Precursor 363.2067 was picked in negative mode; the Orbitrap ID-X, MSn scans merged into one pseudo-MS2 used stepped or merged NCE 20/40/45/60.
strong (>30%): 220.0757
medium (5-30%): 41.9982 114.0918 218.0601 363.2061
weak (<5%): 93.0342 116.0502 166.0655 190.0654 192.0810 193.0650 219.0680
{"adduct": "[M-H]-", "neutral_mass": "364.2151", "candidate_formulas": "C20H32ClF3 (-1.3 ppm), C16H33FN4S2 (+2.5 ppm), C23H28N2O2 (-3.0 ppm), C15H30ClFN6O (-3.8 ppm); 18 CHNOPSFCl formulas within 5 ppm", "formula": "C23H28N2O2", "fragments": "220.0757 C15H10NO-, 218.0601 C15H8NO-, 192.0810 C14H10N-, 114.0918 C6H12NO-, 41.9982 CNO-", "smiles": "CCC(CC)C(=O)NCC(c1ccc(OC)cc1)c1c[nH]c2ccccc12", "name": "2-ethyl-N-[2-(1H-indol-3-yl)-2-(4-methoxyphenyl)ethyl]butanamide"}
